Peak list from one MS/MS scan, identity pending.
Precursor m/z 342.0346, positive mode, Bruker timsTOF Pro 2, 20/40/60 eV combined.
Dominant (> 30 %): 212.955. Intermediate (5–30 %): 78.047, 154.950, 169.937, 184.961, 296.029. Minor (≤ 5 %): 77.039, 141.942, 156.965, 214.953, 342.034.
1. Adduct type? [M+H]+
2. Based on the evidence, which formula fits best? C14H16BrNO4
3. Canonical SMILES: COc1ccc(Br)c(C(=O)N2CCCCC2C(=O)O)c1
